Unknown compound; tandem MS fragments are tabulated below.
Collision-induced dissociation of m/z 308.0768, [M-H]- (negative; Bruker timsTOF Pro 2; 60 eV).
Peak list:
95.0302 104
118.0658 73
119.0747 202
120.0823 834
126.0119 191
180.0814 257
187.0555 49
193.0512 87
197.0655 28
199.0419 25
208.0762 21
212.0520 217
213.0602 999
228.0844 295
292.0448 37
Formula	C15H16FNO3S
Rdbe	8
Groups	methoxy; aniline nitrogen; sulfonamide; benzene ring; aryl fluoride
Smiles	CCc1ccc(NS(=O)(=O)c2cc(F)ccc2OC)cc1
